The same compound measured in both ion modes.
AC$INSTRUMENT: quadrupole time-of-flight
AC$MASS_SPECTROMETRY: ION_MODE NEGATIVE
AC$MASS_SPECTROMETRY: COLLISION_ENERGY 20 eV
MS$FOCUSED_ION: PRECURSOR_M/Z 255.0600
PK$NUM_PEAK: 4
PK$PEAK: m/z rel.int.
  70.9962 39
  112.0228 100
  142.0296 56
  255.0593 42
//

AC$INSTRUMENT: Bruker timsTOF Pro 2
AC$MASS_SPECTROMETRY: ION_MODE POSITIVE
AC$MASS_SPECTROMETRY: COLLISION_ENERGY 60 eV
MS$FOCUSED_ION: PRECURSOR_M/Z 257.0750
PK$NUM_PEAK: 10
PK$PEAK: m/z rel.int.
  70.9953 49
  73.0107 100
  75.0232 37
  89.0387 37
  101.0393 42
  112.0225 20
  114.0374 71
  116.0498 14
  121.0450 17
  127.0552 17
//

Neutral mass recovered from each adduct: 256.0673 from 255.0600 as [M-H]-, 256.0677 from 257.0750 as [M+H]+.
formula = C14H12N2OS
fragments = from the [M-H]- precursor, 142.0296 C9H4NO-, 112.0228 C5H6NS-
smiles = C#Cc1cccc(NC(=O)c2sc(C)nc2C)c1
